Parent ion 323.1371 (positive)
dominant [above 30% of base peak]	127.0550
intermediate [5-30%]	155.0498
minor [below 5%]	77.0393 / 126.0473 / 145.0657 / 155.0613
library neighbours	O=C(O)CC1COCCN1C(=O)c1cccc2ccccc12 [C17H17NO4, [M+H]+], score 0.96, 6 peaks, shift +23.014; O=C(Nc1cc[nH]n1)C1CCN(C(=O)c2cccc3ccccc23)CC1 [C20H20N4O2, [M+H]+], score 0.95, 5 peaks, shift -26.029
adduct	[M+H]+
formula	C17H17F3N2O
smiles	NC1CCC(C(F)(F)F)N(C(=O)c2ccc3ccccc3c2)C1
instrument	Bruker timsTOF Pro 2
collision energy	60 eV
ccs	169.9
